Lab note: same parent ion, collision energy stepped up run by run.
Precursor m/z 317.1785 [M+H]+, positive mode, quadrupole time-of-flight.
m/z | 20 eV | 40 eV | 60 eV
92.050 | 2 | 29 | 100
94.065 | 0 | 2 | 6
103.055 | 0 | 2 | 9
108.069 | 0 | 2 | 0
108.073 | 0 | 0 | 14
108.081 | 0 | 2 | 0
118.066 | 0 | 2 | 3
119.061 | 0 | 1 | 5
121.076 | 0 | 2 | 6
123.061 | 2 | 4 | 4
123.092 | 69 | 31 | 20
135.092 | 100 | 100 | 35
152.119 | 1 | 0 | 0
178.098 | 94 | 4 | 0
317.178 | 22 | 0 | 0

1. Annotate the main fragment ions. 178.098 C9H12N3O+; 123.092 C7H11N2+; 92.050 C6H6N+
2. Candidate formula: C17H21FN4O
3. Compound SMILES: CN(C)c1ncccc1CNC(=O)NC(C)c1ccc(F)cc1
